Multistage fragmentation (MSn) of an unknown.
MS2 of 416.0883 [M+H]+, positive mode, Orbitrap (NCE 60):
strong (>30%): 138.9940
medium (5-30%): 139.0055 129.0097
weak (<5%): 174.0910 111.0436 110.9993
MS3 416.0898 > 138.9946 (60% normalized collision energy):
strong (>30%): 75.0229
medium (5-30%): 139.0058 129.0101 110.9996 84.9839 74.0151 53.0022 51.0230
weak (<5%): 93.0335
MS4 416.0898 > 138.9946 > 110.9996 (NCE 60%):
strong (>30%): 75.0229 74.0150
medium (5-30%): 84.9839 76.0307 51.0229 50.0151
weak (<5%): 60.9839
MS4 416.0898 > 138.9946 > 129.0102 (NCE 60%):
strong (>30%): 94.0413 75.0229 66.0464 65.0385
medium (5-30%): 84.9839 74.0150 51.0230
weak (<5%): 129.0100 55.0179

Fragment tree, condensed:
C21H19ClNO6+ -(C14H15NO5)-> C7H4ClO+ -(CO)-> C6H4Cl+
{"formula": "C21H18ClNO6", "class": "Organoheterocyclic compounds > Indoles and derivatives > Benzoylindoles", "smiles": "c1cc(Cl)ccc1C(=O)n1c(C)c(CC(=O)OCC(=O)O)c2cc(OC)ccc21", "name": "acemetacin"}
